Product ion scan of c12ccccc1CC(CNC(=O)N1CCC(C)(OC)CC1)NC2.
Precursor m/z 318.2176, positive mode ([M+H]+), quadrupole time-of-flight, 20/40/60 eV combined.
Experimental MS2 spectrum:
189.1029 1000 / 130.1234 511 / 318.2186 431 / 105.0710 356 / 98.0976 190 / 146.0974 162 / 85.0410 146 / 117.0708 112
Ion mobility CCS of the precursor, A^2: 182.4
